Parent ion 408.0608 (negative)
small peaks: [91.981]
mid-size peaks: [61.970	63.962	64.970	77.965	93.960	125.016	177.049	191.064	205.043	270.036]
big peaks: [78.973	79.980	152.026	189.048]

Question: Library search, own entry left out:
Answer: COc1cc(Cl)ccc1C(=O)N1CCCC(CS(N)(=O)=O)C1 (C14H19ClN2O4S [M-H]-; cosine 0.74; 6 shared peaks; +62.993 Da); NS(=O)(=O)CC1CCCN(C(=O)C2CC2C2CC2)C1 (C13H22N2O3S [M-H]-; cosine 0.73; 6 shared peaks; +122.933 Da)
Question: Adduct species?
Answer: [M-H]-
Question: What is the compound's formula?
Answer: C18H20ClN3O2S2
Question: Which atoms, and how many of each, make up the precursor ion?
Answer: C18H19ClN3O2S2-
Question: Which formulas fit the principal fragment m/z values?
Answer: 177.049 C9H9N2S-; 79.980 H2NO2S-; 64.970 HO2S-; 63.962 O2S-; 61.970 NOS-
Question: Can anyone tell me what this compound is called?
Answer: N-[2-(4-CHLOROPHENYL)ETHYL]-2,5-DIMETHYL-4-(3-METHYL-1H-PYRAZOL-5-YL)THIOPHENE-3-SULFONAMIDE
Question: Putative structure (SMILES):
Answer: Cc1cc(-c2c(C)sc(C)c2S(=O)(=O)NCCc2ccc(Cl)cc2)n[nH]1
Question: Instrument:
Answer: Orbitrap ID-X
Question: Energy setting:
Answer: NCE 60%
